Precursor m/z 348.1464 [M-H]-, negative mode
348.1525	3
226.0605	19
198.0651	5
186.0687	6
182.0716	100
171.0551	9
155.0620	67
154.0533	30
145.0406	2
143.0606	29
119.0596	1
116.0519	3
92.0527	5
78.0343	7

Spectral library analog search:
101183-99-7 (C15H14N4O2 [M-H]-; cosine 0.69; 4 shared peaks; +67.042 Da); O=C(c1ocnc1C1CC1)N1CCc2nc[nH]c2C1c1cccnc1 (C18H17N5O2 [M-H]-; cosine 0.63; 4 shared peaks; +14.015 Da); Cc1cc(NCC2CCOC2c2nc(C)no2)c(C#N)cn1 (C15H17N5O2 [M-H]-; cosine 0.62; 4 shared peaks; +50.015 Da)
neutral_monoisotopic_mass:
349.1539
What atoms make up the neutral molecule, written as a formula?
C19H19N5O2
Propose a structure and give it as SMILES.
CN(Cc1cccnc1)C(=O)CNC(=O)c1cccc(-n2cccn2)c1
Which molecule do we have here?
N-methyl-2-{[3-(1H-pyrazol-1-yl)phenyl]formamido}-N-[(pyridin-3-yl)methyl]acetamide
Instrument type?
Bruker timsTOF Pro 2
CE:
40 eV
CCS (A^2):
184.0
